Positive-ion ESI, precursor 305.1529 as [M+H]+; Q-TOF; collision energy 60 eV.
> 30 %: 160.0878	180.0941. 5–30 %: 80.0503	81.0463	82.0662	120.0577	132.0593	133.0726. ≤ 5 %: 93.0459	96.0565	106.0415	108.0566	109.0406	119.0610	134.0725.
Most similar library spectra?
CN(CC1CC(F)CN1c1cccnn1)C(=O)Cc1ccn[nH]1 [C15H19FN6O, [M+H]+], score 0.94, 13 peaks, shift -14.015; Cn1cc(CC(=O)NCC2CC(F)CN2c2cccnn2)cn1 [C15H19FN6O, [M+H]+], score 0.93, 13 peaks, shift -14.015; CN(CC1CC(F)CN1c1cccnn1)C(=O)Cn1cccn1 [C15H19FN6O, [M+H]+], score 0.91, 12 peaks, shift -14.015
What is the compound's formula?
C14H17FN6O
What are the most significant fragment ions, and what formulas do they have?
180.0941 C9H11FN3+; 109.0406 C5H5N2O+; 82.0662 C5H8N+
Annotation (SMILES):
O=C(Cc1ccn[nH]1)NCC1CC(F)CN1c1cccnn1
Proposed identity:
N-{[(2S,4S)-4-fluoro-1-(pyridazin-3-yl)pyrrolidin-2-yl]methyl}-2-(1H-pyrazol-5-yl)acetamide
